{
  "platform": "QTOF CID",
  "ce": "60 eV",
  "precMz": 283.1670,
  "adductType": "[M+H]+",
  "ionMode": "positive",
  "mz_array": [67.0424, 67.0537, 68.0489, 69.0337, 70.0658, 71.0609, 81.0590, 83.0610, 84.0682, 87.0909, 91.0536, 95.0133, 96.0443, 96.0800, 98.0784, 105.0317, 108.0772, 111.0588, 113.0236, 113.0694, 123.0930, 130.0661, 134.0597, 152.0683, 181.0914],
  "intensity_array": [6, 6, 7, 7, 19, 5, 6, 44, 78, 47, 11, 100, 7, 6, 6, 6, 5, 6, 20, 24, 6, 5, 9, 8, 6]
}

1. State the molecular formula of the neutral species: C14H22N2O4
2. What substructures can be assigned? carboxylic acid; amide; piperazine
3. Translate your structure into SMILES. CC(C)(C)C(=O)N1CCN(C(=O)C2(C(=O)O)CC2)CC1
4. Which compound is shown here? 1-[4-(2,2-dimethylpropanoyl)piperazine-1-carbonyl]cyclopropane-1-carboxylic acid
